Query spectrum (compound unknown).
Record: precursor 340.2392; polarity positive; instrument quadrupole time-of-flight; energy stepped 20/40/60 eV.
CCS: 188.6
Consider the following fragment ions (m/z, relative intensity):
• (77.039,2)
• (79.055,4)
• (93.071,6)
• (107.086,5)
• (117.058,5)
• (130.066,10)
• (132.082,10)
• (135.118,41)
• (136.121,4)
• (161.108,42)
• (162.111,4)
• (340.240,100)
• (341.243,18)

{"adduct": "[M+H]+", "fragments": "161.108 C10H13N2+, 135.118 C10H15+, 132.082 C9H10N+", "formula": "C21H29N3O", "smiles": "C1(c2cccnc2)CCCN1CC(=O)NC1C2CC3CC(C2)CC1C3"}
